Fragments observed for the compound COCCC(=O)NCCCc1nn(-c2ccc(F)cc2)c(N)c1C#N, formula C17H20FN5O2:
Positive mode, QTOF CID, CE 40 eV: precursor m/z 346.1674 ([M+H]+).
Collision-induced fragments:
big peaks (30-100%) at m/z 243.105.
mid-size peaks (5-30%) at m/z 173.051; 177.083; 201.083; 215.073; 216.093; 226.077.
small peaks (0-5%) at m/z 149.051; 175.053; 176.062; 188.062; 199.068; 260.131.
